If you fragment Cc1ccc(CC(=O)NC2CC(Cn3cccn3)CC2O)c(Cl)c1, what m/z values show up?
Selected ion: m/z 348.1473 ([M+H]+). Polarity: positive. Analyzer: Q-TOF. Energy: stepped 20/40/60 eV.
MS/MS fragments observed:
strong (>30%): 79.055 [C6H7+] 96.081 [C6H10N+] 114.092 [C6H12NO+] 139.031 [C8H8Cl+] 330.137 [C18H21ClN3O+] 348.148 [C18H23ClN3O2+]
medium (5-30%): 69.046 [C3H5N2+] 77.039 [C6H5+] 97.065 [C6H9O+] 103.055 [C8H7+] 104.062 [C8H8+] 147.092 [C9H11N2+] 164.119 [C9H14N3+] 165.103 [C9H13N2O+] 182.129 [C9H16N3O+] 184.053 [C9H11ClNO+] 262.100 [C15H17ClNO+] 280.110 [C15H19ClNO2+]
weak (<5%): 80.050 [C5H6N+] 81.058 [C5H7N+]
Collision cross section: 180.8
